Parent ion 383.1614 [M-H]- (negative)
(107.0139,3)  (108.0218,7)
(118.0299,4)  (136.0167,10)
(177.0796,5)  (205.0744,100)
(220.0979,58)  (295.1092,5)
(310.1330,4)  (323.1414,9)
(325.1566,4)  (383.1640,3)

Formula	C21H24N2O5
Precursor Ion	C21H23N2O5-
Fragments	323.1414 C19H19N2O3-; 220.0979 C12H14NO3-; 205.0744 C11H11NO3-
Smiles	COc1cc(C(=O)N2CCCC2)ccc1OCC(=O)Nc1ccc(OC)cc1
Instrument	Orbitrap ID-X, MSn scans merged into one pseudo-MS2
Collision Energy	stepped or merged NCE 20/30/40/60
